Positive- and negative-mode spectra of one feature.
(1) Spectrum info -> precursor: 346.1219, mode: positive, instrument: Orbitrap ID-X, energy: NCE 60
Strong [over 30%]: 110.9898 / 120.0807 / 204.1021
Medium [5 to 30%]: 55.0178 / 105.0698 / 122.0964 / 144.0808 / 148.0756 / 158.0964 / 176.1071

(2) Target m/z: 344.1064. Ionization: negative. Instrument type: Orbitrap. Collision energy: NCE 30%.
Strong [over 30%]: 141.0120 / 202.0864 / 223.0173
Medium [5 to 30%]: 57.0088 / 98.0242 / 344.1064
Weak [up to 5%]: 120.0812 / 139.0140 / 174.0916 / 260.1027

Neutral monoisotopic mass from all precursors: 345.1146 from 346.1219 as [M+H]+; 345.1137 from 344.1064 as [M-H]-.
{"formula": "C17H19N3O3S", "fragments": "from the [M-H]- precursor, 223.0173 C9H7N2O3S-; 202.0864 C12H12NO2-; 141.0120 C5H5N2OS-; 98.0242 C4H4NO2-; 57.0088 CHN2O-", "smiles": "Cc1ccc(NC(=O)CCC(=O)NNC(=O)c2cccs2)cc1C"}
